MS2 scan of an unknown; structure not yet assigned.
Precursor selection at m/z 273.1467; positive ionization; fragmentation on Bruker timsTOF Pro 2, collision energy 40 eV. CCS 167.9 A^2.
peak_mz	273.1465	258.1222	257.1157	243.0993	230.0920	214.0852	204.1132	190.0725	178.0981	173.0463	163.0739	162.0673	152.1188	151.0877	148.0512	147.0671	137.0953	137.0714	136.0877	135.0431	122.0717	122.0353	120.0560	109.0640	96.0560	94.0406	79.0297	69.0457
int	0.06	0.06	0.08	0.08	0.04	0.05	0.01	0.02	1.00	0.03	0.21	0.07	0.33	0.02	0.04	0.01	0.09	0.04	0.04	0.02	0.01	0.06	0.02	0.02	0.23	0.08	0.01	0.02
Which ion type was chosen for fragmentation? [M+H]+. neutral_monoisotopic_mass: 272.1386. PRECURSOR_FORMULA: C13H17N6O+. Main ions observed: 257.1157 C12H13N6O+; 178.0981 C9H12N3O+; 152.1188 C8H14N3+; 96.0560 C4H6N3+; 94.0406 C4H4N3+. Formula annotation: C13H16N6O. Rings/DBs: 9. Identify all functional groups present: amide; pyrimidine. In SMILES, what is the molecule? CC(C)(C)c1ncc(NC(=O)c2nccnc2N)cn1. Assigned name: 3-amino-N-(2-tert-butylpyrimidin-5-yl)pyrazine-2-carboxamide.
